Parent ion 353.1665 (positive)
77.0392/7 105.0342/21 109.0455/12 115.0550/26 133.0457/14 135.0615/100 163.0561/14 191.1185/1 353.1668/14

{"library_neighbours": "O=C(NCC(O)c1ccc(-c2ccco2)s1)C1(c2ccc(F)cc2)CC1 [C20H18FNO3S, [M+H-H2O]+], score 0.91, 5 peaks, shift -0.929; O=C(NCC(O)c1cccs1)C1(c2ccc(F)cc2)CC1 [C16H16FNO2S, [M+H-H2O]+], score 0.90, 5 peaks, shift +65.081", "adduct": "[M+H]+", "neutral_mass": "352.1587", "formula": "C21H21FN2O2", "diagnostic_ions": "109.0455 = fluorobenzyl", "smiles": "C(=O)(N1CCN(C(=O)c2ccccc2)CC1)C1(c2ccc(F)cc2)CC1", "instrument": "Bruker timsTOF Pro 2", "collision_energy": "stepped 20/40/60 eV", "ccs": "185.4"}
